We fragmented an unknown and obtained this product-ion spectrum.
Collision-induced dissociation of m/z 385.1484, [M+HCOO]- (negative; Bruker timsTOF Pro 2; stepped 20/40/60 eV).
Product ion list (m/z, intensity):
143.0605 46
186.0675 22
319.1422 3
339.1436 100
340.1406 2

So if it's [M+HCOO]-, the molecule itself is 385.1484 - 44.9982 = 340.1502 Da.
formula_candidates=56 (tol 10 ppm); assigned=C16H19F3N4O; error=-2.6 ppm; rdbe=8
Sub-formulas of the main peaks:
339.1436 C16H18F3N4O-, loss of formic acid from the adduct (CH2O2)
186.0675 C10H8N3O-, loss of C7H12F3NO2
143.0605 C9H7N2-, loss of C8H13F3N2O3
Compound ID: N-[1-(1H-1,3-benzodiazol-2-yl)ethyl]-3-(trifluoromethyl)piperidine-1-carboxamide; molecular formula C16H19F3N4O; SMILES CC(NC(=O)N1CCCC(C(F)(F)F)C1)c1nc2ccccc2[nH]1
